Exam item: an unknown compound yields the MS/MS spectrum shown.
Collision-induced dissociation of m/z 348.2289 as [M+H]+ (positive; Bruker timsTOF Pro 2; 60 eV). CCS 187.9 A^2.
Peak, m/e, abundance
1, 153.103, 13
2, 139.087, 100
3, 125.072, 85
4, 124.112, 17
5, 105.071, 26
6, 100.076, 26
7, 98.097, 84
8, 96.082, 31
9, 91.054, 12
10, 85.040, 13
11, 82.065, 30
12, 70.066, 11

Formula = C19H29N3O3
Smiles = Cc1ccc(OCC(O)CN2CCC(N3CCNC3=O)CC2)c(C)c1
